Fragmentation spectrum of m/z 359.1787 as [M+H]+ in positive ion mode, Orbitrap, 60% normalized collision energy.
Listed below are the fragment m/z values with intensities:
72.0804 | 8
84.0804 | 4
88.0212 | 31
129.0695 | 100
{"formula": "C20H26N2O2S", "groups": "amide; thioether; benzene ring; pyrrolidine", "smiles": "O=C(C1CSCN1C(=O)CC1CCc2ccccc2C1)N1CCCC1"}
